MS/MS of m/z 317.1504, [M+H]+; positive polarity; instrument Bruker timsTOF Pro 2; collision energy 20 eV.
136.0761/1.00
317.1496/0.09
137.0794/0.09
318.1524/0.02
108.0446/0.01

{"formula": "C17H20N2O4", "fragments": "136.0761 C8H10NO+", "rdbe": "9", "groups": "ester, pyridine", "smiles": "O=C(OCCCn1ccccc1=O)c1noc2c1CCCCC2", "name": "3-(2-oxo-1,2-dihydropyridin-1-yl)propyl 4H,5H,6H,7H,8H-cyclohepta[d][1,2]oxazole-3-carboxylate"}
